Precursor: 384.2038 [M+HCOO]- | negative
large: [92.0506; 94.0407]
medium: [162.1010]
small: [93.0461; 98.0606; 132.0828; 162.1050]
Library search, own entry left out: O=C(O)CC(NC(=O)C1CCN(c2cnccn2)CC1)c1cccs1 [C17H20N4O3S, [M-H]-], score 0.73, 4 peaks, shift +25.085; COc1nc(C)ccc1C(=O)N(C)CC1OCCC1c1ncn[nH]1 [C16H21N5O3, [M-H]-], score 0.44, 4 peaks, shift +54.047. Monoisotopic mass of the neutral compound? 339.2059. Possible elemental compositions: C19H25N5O (-0.9 ppm), C11H29N7O3S (+1.0 ppm), C14H25F4N5 (+2.9 ppm), C18H30ClN3O (-6.3 ppm); 20 CHNOPSFCl formulas within 10 ppm. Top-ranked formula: C19H25N5O. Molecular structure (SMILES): CC(CNc1ccccc1)NC(=O)C1CCN(c2cnccn2)CC1. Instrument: Bruker timsTOF Pro 2. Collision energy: 60 eV. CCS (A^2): 199.1.
